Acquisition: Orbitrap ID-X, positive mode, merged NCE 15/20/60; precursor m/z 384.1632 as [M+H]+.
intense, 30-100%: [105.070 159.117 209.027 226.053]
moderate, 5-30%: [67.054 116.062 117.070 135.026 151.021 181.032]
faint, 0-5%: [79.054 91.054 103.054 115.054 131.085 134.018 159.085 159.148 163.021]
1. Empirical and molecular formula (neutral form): C22H25NO3S
2. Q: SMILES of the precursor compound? Cc1cccc(C2(NC(=O)C3CCS(=O)(=O)c4ccccc43)CCCC2)c1
